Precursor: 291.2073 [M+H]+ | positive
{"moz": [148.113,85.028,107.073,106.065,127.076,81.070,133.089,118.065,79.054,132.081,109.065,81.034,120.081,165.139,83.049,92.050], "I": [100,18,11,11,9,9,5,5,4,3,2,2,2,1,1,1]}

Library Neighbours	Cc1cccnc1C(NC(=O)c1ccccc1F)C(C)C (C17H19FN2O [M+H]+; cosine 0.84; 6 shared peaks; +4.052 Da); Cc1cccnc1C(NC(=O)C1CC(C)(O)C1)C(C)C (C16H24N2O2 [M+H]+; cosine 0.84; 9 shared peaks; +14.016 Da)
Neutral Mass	290.1994
Formula	C17H26N2O2
Groups	amide; pyridine
Smiles	Cc1cccnc1C(NC(=O)CCC1CCCO1)C(C)C
Instrument	Bruker timsTOF Pro 2
Collision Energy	40 eV
Ccs	167.8
